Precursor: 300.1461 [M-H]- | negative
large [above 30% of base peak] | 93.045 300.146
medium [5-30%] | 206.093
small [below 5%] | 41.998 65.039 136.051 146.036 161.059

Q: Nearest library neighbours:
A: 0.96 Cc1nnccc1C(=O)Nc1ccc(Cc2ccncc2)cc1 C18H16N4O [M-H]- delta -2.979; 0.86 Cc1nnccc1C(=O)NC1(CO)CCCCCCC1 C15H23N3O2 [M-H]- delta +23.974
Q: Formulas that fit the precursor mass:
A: C10H20ClN9 (+1.2 ppm), C15H19N5O2 (-1.7 ppm), C14H23NO6 (+2.8 ppm), C10H22F3N5S (-4.7 ppm); 11 CHNOPSFCl formulas within 5 ppm
Q: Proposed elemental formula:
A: C15H19N5O2
Q: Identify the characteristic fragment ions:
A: 41.998 = cyanate
Q: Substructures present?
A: amide, pyrazole
Q: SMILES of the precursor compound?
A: C1CCOC1(CNC(=O)c1ccnnc1C)c1cnn(C)c1
Q: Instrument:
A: Orbitrap ID-X
Q: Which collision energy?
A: stepped or merged NCE 20/30/60
